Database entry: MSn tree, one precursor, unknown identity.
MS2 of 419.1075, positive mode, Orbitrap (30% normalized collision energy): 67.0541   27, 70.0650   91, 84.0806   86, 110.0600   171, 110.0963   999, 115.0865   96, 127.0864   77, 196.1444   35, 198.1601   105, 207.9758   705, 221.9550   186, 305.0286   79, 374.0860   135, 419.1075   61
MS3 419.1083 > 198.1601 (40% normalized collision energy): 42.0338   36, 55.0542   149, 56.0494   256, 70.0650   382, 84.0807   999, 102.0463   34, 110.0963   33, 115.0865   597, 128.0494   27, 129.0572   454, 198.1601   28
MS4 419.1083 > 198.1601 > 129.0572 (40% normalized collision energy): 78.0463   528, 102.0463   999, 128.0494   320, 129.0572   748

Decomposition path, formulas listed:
C19H24BrN4O2+ -(C9H4BrNO)-> C10H20N3O+
ADDUCT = [M+H]+
FORMULA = C19H23BrN4O2
SMILES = NC(=O)C1CCCN1C1CCN(C(=O)c2cc3c(Br)cccc3[nH]2)CC1
NAME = 1-[1-(4-bromo-1H-indole-2-carbonyl)piperidin-4-yl]pyrrolidine-2-carboxamide
